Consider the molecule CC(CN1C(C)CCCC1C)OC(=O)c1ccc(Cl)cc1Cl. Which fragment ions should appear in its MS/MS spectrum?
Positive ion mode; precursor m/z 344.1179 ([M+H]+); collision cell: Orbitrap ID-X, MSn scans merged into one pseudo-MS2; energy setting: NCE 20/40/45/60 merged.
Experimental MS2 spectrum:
mz,intensity,formula
55.0541,159,C4H7+
58.0650,127,C3H8N+
74.0150,693,C6H2+
86.9631,98,
108.9839,526,C6H2Cl+
126.9944,41,C6H4ClO+
128.0022,41,
144.9605,65,C6H3Cl2+
154.1589,383,C10H20N+
162.9711,59,C6H5Cl2O+
172.9556,999,C7H3Cl2O+
217.0795,149,
230.9974,196,C10H9Cl2O2+
344.1172,645,C17H24Cl2NO2+
